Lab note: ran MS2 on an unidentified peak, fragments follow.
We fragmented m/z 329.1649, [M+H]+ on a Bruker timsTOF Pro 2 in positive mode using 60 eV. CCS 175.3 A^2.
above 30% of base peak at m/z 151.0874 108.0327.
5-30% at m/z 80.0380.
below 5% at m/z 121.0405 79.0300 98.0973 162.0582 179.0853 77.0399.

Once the [M+H]+ adduct is accounted for, M = 329.1649 - 1.0073 = 328.1576 Da.
Mass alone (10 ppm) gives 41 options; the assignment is C14H24N4O3S, error +2.2 ppm, RDBE 5.
MS2 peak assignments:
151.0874 C8H11N2O+, loss of C6H14N2O2S
108.0327 C5H4N2O+, loss of C9H21N2O2S
80.0380 C4H4N2+, loss of C10H21N2O3S
For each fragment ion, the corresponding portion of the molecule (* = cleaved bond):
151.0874 *C(=O)c1cc(CC(C)C)n[nH]1
108.0327 *Cc1cc(C(*)=O)[nH]n1
80.0380 *Cc1cc(*)[nH]n1
Spectrum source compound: CC(C)Cc1cc(C(=O)N2CCCC(CS(N)(=O)=O)C2)[nH]n1, C14H24N4O3S.
Isomeric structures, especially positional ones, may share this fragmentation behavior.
